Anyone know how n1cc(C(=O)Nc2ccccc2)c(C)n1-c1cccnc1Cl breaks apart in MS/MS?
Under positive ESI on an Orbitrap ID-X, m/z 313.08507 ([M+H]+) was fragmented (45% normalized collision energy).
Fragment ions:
strong (>30%): 220.02727
medium (5-30%): 194.04764 153.02103 134.05974 106.06476
